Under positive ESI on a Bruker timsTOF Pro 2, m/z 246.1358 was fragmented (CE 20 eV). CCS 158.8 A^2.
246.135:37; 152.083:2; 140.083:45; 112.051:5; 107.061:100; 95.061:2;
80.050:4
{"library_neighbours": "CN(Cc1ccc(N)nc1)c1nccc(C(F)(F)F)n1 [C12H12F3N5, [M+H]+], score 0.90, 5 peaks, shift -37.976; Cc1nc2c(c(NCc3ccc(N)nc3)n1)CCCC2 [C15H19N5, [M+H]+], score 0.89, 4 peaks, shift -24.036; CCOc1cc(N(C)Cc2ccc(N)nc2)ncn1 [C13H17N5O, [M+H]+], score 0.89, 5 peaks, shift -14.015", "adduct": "[M+H]+", "formula": "C12H15N5O", "groups": "pyridine; pyrimidine", "smiles": "CCOc1cc(NCc2cccnc2N)ncn1", "name": "N-[(2-aminopyridin-3-yl)methyl]-6-ethoxypyrimidin-4-amine"}
